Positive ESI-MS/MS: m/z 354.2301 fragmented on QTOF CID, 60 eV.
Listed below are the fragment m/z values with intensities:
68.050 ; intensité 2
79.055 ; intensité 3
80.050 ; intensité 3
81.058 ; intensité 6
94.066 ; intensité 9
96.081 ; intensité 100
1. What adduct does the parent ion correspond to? [M+H]+
2. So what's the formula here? C20H27N5O
3. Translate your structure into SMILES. CCn1cnnc1C1CCN(CC(=O)N2c3ccccc3CC2C)CC1
